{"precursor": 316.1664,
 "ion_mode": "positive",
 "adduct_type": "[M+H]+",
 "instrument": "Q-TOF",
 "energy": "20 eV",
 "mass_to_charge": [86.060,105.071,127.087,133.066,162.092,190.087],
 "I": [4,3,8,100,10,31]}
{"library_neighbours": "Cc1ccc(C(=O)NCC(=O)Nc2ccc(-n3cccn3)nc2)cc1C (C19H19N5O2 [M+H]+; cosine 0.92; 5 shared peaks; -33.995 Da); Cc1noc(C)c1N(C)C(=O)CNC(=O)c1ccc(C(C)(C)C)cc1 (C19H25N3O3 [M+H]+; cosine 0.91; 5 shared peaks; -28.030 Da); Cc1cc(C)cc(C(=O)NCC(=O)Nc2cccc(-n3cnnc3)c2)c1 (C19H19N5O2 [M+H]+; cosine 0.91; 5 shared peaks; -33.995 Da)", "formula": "C17H21N3O3", "precursor_ion": "C17H22N3O3+", "smiles": "n1oc(C)c(N(C)C(=O)CNC(=O)c2cc(C)cc(C)c2)c1C"}
